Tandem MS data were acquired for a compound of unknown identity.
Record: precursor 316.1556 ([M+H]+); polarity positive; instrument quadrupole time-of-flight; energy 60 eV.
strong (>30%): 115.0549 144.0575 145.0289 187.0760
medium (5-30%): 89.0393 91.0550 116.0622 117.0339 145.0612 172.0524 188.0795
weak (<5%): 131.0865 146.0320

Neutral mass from [M+H]+: 316.1556 - 1.0073 = 315.1483 Da.
Only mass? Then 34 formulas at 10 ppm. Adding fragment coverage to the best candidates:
C9H26N5O3PS -3.4 ppm, 70%
C18H21NO4 +4.0 ppm, 91%
C12H22N5O3P +7.3 ppm, 65%
C11H18FN7O3 +8.9 ppm, 77%
C14H23FN3O2P -9.1 ppm, 65%
Fragments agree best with C18H21NO4, which has 9 rings plus double bonds and a +4.0 ppm error.
Formulas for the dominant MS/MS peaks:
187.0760 C12H11O2+, loss of C6H11NO2
172.0524 C11H8O2+, loss of C7H14NO2
145.0289 C9H5O2+, loss of C9H17NO2
144.0575 C10H8O+, loss of C8H14NO3
117.0339 C8H5O+, loss of C10H17NO3
116.0622 C9H8+, loss of C9H14NO4
115.0549 C9H7+, loss of C9H15NO4
91.0550 C7H7+, loss of C11H15NO4; benzyl/tropylium
89.0393 C7H5+, loss of C11H17NO4
The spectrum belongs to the C18H21NO4 compound CC(C)c1ccc2occ(C(=O)N3CCC(C(=O)O)CC3)c2c1.
